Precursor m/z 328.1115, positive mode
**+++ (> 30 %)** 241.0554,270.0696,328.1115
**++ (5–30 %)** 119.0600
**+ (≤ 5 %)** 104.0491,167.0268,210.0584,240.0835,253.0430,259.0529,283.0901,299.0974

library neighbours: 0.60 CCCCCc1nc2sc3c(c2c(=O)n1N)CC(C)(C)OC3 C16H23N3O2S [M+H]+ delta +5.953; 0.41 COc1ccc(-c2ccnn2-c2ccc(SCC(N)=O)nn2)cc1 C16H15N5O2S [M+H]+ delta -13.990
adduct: [M+H]+
formula: C17H17N3O2S
fragments: 283.0901 C16H15N2OS+, 270.0696 C14H12N3OS+
smiles: O1Cc2sc3nc(-c4ccccc4)n(N)c(=O)c3c2CC1(C)C
instrument: Orbitrap ID-X
collision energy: NCE 45%
